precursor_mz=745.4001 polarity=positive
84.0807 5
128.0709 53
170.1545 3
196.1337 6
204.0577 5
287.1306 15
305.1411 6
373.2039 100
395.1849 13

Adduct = [2M+H]+
Formula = C20H25FN4O2
Fragments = 373.2039 C20H26FN4O2+, 305.1411 C15H18FN4O2+, 287.1306 C15H16FN4O+, 196.1337 C11H18NO2+, 170.1545 C10H20NO+, 128.0709 C6H10NO2+, 84.0807 C5H10N+
Smiles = O=C(Nc1cnn(-c2ccccc2F)c1)N1CCC(OC2CCCC2)CC1
Instrument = Bruker timsTOF Pro 2
Collision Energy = 40 eV
Ccs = 284.2
